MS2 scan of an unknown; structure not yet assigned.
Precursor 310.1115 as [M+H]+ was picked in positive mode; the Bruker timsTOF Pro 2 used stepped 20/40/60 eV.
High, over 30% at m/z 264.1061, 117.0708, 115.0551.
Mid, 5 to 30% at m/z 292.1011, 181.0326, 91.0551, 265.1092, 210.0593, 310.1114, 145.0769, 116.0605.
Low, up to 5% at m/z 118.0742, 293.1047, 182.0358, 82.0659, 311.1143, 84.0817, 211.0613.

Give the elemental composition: C15H19NO4S. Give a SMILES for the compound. O=C(O)C1CCCN(S(=O)(=O)c2ccc3c(c2)CCC3)C1.
